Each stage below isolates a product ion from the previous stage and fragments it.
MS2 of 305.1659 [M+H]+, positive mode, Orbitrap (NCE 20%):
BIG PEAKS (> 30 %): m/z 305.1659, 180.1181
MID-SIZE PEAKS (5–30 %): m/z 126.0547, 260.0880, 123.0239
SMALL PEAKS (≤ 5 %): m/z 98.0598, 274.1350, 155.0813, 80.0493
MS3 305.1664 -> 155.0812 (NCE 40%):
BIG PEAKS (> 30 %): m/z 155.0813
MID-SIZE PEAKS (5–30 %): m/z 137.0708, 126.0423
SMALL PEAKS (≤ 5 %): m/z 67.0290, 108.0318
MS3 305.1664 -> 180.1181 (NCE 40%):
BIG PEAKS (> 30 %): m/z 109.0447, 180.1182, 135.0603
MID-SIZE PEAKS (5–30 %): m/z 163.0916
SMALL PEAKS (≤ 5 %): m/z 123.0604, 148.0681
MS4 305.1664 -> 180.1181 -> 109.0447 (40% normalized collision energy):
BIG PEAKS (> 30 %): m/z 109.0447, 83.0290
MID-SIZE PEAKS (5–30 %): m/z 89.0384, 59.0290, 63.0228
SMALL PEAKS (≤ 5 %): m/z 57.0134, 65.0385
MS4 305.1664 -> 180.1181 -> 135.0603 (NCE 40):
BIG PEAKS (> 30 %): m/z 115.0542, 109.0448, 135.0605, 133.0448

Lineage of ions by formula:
C17H22FN2O2+ -(C10H11F)-> C7H11N2O2+
C17H22FN2O2+ -(C6H7NO2)-> C11H15FN+ -(C4H9N)-> C7H6F+
C17H22FN2O2+ -(C6H7NO2)-> C11H15FN+ -(C2H7N)-> C9H8F+
Formula	C17H21FN2O2
Smiles	O=C1CC(C(=O)N2CCC(Cc3ccc(F)cc3)C2)CCN1
